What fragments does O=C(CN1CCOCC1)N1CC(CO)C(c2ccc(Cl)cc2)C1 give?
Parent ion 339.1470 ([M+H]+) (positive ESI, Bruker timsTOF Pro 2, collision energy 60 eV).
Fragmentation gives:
dominant, over 30%: [100.077]
intermediate, 5 to 30%: [70.065,72.081]
CCS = 186.7
